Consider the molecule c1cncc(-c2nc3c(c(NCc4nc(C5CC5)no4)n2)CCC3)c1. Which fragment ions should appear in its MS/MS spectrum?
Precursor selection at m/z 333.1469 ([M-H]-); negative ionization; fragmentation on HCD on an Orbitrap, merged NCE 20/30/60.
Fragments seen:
large: 41.998 211.099 266.105 333.147
small: 239.094
